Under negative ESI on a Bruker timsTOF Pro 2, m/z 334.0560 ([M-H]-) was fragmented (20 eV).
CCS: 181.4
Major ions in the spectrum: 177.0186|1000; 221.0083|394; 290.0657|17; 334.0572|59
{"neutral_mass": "335.0628", "formula": "C16H14FNO4S", "groups": "carboxylic acid, amide, benzene ring, morpholine, thiophene, aryl fluoride", "smiles": "O=C(O)C1COCCN1C(=O)c1ccc(-c2ccc(F)cc2)s1"}
